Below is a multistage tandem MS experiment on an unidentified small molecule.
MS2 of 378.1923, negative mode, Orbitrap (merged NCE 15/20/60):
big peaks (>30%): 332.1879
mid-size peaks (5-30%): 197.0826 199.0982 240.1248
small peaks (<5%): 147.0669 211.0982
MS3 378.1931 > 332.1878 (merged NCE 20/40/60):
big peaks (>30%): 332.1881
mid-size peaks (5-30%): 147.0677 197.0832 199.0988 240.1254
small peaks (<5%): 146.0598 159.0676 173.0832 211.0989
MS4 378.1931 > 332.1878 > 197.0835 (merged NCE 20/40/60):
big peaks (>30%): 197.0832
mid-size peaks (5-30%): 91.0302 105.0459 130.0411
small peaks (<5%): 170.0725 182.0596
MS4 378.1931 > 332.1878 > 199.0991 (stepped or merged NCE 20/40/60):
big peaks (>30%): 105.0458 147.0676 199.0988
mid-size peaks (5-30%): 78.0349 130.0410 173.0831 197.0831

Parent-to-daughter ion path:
C21H24N5O2- -(CH2O2)-> C20H22N5- -(C9H13N)-> C11H9N4-
C21H24N5O2- -(CH2O2)-> C20H22N5- -(C9H11N)-> C11H11N4-
Question: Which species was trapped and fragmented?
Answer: [M+HCOO]-
Question: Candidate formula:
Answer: C20H23N5
Question: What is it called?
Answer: 2-benzyl-5-{6-methyl-5H-pyrrolo[3,2-d]pyrimidin-4-yl}-octahydropyrrolo[3,4-c]pyrrole
Question: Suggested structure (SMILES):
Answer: Cc1cc2ncnc(N3CC4CN(Cc5ccccc5)CC4C3)c2[nH]1
